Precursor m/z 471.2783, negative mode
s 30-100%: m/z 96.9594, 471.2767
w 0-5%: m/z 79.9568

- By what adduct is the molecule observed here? [M-H]-
- Which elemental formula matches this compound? C25H44O6S
- What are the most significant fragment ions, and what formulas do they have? 96.9594 HO4S-
- Which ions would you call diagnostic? 96.9594 = hydrogen sulfate
- Key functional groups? alcohol, sulfate ester, steroid-type tetracycle
- Any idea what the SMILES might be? CCC1C(O)C2C3CCC(C(C)CCOS(=O)(=O)O)C3(C)CCC2C2(C)CCC(O)CC12
- MS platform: Orbitrap ID-X
- Energy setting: 60% (normalized)
